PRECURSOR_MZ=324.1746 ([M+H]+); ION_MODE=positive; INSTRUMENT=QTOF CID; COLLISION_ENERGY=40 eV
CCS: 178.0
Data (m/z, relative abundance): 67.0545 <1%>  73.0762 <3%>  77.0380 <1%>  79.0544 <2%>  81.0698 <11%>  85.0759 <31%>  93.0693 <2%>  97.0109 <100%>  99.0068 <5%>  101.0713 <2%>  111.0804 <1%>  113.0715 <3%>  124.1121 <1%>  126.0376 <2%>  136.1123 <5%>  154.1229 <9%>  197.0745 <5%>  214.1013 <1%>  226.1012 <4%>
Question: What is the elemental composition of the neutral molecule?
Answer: C16H25N3O2S
Question: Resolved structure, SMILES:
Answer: C1CN(CC(=O)NCc2cccs2)C2(CCN1)CCOCC2
